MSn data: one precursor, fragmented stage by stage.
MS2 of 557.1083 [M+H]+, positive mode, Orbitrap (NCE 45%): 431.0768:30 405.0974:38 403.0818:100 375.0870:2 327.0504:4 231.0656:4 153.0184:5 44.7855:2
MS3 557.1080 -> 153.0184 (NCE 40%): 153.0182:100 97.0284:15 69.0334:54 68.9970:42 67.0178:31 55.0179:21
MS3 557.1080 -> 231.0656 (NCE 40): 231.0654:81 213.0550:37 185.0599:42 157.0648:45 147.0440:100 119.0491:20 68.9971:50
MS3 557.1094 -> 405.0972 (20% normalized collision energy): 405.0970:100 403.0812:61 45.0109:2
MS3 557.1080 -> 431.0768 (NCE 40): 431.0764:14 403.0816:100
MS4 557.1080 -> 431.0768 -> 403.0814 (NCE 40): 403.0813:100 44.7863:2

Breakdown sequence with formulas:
C30H21O11+ -(C23H16O7)-> C7H5O4+
C30H21O11+ -(C17H10O7)-> C13H11O4+
C30H21O11+ -(C7H4O4)-> C23H17O7+
C30H21O11+ -(C6H6O3)-> C24H15O8+ -(CO)-> C23H15O7+
Suggest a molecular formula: C30H20O11. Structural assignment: O=C1c2c(O)cc(O)cc2OC(c2ccc(O)c(O)c2)C1c1c(O)cc(O)c2c(=O)cc(-c3ccc(O)cc3)oc12. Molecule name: 3'-Hydroxy-Volkensiflavon. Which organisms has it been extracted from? Garcinia nervosa.
